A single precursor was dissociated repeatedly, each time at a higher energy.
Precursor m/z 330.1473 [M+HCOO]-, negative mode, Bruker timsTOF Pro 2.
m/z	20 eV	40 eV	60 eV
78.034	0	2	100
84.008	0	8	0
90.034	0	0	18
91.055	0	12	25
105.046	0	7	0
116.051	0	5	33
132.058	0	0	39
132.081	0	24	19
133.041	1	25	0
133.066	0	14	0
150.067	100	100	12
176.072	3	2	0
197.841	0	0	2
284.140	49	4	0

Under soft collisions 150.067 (C7H8N3O-) leads; under hard collisions 78.034 (C5H4N-) leads.
Fragments: 284.140 C16H18N3O2-, 150.067 C7H8N3O-, 133.066 C9H9O-, 133.041 C7H5N2O-, 132.081 C9H10N-, 132.058 C7H6N3-, 116.051 C8H6N-, 91.055 C7H7-
Formula: C16H19N3O2
Smiles: O=C(NCc1ccncc1)NC(CO)Cc1ccccc1
